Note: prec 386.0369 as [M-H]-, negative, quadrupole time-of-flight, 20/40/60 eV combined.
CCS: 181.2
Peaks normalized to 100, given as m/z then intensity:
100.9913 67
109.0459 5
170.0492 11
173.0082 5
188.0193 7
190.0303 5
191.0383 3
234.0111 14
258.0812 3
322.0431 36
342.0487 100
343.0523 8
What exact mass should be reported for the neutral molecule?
387.0456
Best-matching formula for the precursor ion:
C15H14ClFN3O4S-
Identify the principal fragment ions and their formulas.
342.0487 C14H14ClFN3O2S-, 234.0111 C7H9ClN3O2S-, 188.0193 C7H7FNO2S-, 173.0082 C7H6FO2S-, 109.0459 C7H6F-
State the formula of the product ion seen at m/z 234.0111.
C7H9ClN3O2S-
Name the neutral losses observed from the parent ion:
CO2 (carbon dioxide) to 342.0487
Molecular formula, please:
C15H15ClFN3O4S
Equivalents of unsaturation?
9
What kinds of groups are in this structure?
carboxylic acid; sulfonamide; benzene ring; pyrrolidine; pyrazole; aryl fluoride; aryl chloride
Propose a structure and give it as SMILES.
Cc1cc(C(=O)O)c(F)c(S(=O)(=O)N2CCC(n3cc(Cl)cn3)C2)c1
